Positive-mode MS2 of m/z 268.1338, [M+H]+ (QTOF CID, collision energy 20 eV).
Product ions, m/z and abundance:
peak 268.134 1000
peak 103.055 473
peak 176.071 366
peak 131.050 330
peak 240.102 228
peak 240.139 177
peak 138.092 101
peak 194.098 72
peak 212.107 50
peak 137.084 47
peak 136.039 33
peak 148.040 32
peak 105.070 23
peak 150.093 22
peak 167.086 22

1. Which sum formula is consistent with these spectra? C17H17NO2
2. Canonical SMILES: CCOc1ccccc1NC(=O)C1Cc2ccccc21
